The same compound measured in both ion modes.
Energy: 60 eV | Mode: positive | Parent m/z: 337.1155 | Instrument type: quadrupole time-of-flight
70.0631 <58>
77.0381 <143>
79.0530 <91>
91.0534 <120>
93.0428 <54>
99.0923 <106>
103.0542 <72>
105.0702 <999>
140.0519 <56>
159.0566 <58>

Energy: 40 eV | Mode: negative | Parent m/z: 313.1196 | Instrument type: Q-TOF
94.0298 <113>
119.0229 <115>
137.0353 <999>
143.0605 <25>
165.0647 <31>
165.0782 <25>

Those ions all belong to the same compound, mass 314.1263 from 337.1155 as [M+Na]+; 314.1269 from 313.1196 as [M-H]-.
{"formula": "C17H18N2O4", "fragments": "from the [M-H]- precursor, 165.0647 C8H9N2O2-, 137.0353 C6H5N2O2-, 119.0229 C6H3N2O-, 94.0298 C5H4NO-", "smiles": "CCOc1ncccc1C(=O)NC(CC(=O)O)c1ccccc1", "name": "3-[(2-ethoxypyridin-3-yl)formamido]-3-phenylpropanoic acid"}
